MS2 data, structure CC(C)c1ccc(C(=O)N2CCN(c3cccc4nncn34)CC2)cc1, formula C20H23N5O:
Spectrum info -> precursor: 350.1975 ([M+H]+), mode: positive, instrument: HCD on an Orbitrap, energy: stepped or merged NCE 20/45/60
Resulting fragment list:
BEGIN PEAKS
• (70.0650 10)
• (91.0540 25)
• (117.0697 3)
• (119.0853 2)
• (132.0567 3)
• (137.0959 7)
• (147.0803 100)
• (161.0821 6)
• (200.1069 7)
• (201.1147 11)
• (216.1384 76)
• (350.1975 68)
END PEAKS
